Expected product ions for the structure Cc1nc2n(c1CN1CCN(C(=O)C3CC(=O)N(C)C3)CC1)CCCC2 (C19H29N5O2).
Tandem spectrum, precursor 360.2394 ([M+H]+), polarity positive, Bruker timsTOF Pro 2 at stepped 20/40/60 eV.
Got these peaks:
(360.2395,100)(C19H30N5O2+) (224.1399,7)(C11H18N3O2+) (149.1083,79)(C9H13N2+) (137.1081,39)(C8H13N2+) (127.0874,6)(C6H11N2O+) (121.0768,3)(C7H9N2+)
(109.0770,5)(C6H9N2+) (95.0609,3)(C5H7N2+)
Collision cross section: 261.4
